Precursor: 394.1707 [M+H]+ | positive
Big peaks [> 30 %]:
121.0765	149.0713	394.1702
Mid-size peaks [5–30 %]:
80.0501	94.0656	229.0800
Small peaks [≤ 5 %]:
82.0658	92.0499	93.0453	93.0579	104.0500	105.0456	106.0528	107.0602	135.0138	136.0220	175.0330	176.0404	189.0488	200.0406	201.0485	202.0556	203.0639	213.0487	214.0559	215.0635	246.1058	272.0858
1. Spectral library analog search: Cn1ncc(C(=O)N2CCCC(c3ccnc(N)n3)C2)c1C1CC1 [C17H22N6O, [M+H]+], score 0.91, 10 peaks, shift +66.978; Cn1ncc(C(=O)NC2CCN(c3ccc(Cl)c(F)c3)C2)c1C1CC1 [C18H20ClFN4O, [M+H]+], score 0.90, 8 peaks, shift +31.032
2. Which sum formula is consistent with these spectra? C21H23N5OS
3. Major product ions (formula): 149.0713 C8H9N2O+, 121.0765 C7H9N2+, 94.0656 C6H8N+
4. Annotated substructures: amide, pyridine, piperidine, pyrazole, thiazole
5. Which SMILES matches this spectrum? Cn1ncc(C(=O)N2CCC(c3nc(-c4ccncc4)cs3)CC2)c1C1CC1
6. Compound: 4-{2-[1-(5-cyclopropyl-1-methyl-1H-pyrazole-4-carbonyl)piperidin-4-yl]-1,3-thiazol-4-yl}pyridine
7. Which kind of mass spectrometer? Bruker timsTOF Pro 2
8. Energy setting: 20/40/60 eV combined
9. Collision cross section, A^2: 197.5
